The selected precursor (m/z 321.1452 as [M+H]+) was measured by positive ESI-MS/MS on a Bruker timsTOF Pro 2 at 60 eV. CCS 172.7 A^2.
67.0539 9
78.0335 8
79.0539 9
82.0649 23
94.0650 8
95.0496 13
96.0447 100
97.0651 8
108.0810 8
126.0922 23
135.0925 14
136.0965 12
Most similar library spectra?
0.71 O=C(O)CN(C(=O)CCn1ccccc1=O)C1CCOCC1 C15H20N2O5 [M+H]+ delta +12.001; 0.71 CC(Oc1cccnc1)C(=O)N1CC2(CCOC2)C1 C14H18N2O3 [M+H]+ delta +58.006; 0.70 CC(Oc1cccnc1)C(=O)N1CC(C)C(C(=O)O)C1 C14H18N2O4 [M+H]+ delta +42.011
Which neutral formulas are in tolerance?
C15H26FO2PS (+1.3 ppm), C16H20N2O5 (+2.2 ppm), C13H24N2O5S (-8.3 ppm); 45 CHNOPSFCl formulas within 10 ppm
Which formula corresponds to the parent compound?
C16H20N2O5
For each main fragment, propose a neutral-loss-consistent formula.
135.0925 C8H11N2+, 126.0922 C7H12NO+, 108.0810 C7H10N+, 96.0447 C5H6NO+, 95.0496 C6H7O+, 82.0649 C5H8N+, 79.0539 C6H7+, 67.0539 C5H7+
Molecular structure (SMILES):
C(=O)(O)C12CCOCC1CN(C(=O)C(C)Oc1cccnc1)C2
